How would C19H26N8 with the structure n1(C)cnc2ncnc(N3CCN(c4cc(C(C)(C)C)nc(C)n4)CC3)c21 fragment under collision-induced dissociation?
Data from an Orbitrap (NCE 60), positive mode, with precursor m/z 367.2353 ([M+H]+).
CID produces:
149.0817  10; 176.0929  66; 177.1258  19; 192.1494  38; 202.1087  100; 203.1418  15; 218.1654  63
